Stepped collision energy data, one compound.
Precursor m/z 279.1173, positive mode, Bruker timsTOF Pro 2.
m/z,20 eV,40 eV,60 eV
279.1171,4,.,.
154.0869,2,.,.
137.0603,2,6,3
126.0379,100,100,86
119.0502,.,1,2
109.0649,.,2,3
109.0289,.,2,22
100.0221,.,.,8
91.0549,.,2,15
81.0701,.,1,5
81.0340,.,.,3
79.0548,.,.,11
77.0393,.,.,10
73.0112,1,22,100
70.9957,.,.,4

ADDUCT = [M+H]+
FORMULA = C14H18N2O2S
SMILES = Cc1cnc(C(C)NC(=O)c2occc2C(C)C)s1
